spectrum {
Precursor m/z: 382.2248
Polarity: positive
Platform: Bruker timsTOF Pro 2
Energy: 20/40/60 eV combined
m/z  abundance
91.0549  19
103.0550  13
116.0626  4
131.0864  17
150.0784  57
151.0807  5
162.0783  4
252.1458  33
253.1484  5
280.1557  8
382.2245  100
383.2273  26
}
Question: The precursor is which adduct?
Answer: [M+H]+
Question: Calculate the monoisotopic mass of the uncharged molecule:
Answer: 381.2165
Question: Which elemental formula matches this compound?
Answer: C21H27N5O2
Question: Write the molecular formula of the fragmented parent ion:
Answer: C21H28N5O2+
Question: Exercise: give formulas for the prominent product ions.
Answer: 252.1458 C11H18N5O2+, 150.0784 C6H8N5+, 91.0549 C7H7+
Question: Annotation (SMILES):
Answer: CN(CC1(c2ccccc2)CC1)c1ncnc2c1ncn2CC(C)(CO)CO
